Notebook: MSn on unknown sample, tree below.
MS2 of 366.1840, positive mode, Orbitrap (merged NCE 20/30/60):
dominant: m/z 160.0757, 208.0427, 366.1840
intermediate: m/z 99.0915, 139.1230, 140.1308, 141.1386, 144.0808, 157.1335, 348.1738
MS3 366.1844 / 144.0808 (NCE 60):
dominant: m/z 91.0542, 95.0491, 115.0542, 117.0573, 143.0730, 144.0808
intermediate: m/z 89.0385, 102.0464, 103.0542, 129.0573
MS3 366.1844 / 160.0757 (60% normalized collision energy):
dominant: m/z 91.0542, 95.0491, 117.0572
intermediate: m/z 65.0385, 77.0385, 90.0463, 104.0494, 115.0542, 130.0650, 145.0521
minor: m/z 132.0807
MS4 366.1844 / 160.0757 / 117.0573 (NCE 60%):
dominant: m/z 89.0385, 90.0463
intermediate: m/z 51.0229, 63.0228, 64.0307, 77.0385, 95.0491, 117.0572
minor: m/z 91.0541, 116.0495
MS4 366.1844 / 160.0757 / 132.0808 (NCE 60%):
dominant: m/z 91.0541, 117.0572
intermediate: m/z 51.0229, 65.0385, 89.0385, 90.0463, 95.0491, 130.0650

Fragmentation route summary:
C18H28N3O3S+, minus C8H18N2O3S gives C10H10N+
adduct	[M+H]+
formula	C18H27N3O3S
smiles	Cc1c(S(=O)(=O)N2CCN(CC(C)(C)O)CC2)c2ccccc2n1C
